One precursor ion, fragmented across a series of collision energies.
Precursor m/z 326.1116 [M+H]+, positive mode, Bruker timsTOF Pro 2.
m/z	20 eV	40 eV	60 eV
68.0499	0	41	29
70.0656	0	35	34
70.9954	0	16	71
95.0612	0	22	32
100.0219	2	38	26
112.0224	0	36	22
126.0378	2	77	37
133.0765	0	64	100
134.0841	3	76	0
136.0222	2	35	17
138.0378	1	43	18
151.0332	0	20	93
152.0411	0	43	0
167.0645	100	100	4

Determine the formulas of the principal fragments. 167.0645 C8H11N2S+, 152.0411 C7H8N2S+, 151.0332 C7H7N2S+, 138.0378 C7H8NS+, 136.0222 C7H6NS+, 112.0224 C5H6NS+, 100.0219 C4H6NS+, 95.0612 C5H7N2+. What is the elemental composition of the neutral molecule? C13H19N5OS2. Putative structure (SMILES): CCCn1c(O)nnc1SCc1csc(N(C)C2CC2)n1.
